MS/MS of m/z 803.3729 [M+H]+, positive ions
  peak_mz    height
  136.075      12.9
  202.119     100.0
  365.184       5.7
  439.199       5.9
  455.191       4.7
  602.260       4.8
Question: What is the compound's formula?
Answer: C40H50N8O10
Question: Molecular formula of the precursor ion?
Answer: C40H51N8O10+
Question: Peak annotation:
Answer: 602.260 C32H36N5O7+, 202.119 C8H16N3O3+, 136.075 C8H10NO+
Question: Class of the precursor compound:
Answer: Amino acids, peptides, and analogues
Question: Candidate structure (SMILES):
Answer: CC(NC(=O)C(N)Cc1ccc(O)cc1)C(=O)NC(Cc1ccccc1)C(=O)NCC(=O)NC(Cc1ccc(O)cc1)C(=O)N1CCCC1C(=O)NC(CO)C(N)=O
Question: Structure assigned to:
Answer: Dermorphin
Question: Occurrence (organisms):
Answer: Agalychnis callidryas
Question: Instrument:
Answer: Orbitrap ID-X
Question: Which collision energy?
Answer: NCE 20
